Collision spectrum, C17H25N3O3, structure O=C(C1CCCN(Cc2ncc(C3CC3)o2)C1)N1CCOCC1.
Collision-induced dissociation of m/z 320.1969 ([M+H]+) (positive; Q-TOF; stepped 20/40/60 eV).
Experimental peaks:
Intense (>30%): 211.145, 320.197. Moderate (5-30%): 96.081, 98.097, 100.076, 122.060, 124.076, 126.092, 168.102. Faint (<5%): 67.054, 70.029, 70.065, 81.033, 88.076, 114.055, 233.129.
CCS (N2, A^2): 180.7
